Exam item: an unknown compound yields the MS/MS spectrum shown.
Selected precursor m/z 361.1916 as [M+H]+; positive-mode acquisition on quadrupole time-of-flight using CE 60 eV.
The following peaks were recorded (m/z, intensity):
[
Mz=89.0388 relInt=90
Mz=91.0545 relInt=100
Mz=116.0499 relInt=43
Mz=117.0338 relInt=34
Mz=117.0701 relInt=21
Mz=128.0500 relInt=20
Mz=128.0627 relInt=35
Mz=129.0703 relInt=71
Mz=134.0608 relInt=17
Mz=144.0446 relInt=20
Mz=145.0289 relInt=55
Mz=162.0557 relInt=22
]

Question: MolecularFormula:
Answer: C23H24N2O2
Question: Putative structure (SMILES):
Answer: O=C1NCC(C(=O)N2CC(c3ccccc3)C3CCCC32)c2ccccc21
